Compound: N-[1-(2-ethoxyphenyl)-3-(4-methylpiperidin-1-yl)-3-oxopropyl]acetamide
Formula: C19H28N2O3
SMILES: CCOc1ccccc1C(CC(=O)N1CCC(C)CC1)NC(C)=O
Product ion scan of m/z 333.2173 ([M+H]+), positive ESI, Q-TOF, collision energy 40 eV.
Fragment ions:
strong [above 30% of base peak]: 83.0861 [C6H11+],126.0924 [C7H12NO+],147.0450 [C9H7O2+],150.0924 [C9H12NO+]
medium [5-30%]: 84.0810 [C5H10N+],97.0656 [C6H9O+],98.0973 [C6H12N+],100.1128 [C6H14N+],122.0613 [C7H8NO+],192.1026 [C11H14NO2+]
weak [below 5%]: 103.0550 [C8H7+],105.0707 [C8H9+],107.0499 [C7H7O+],133.0657 [C9H9O+],149.0606 [C9H9O2+]
Ion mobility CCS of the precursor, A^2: 182.8
